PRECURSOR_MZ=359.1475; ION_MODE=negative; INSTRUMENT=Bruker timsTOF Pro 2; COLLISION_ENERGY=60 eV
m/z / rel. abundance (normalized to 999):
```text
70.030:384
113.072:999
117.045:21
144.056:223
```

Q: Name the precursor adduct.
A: [M+HCOO]-
Q: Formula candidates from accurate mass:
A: C15H18N6O2 (+0.6 ppm), C13H27ClO6 (-1.0 ppm), C17H27ClOS (+6.9 ppm), C17H24F2OS (-7.3 ppm), C10H24FN4O4P (-8.3 ppm); 36 CHNOPSFCl formulas within 10 ppm
Q: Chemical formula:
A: C15H18N6O2
Q: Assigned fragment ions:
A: 144.056 C8H6N3-; 113.072 C5H9N2O-; 70.030 C3H4NO-
Q: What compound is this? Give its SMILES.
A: NC(=O)C1CCN(C(=O)NCc2ccnc(-n3cccn3)c2)C1
Q: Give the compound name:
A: N1-{[2-(1H-pyrazol-1-yl)pyridin-4-yl]methyl}pyrrolidine-1,3-dicarboxamide
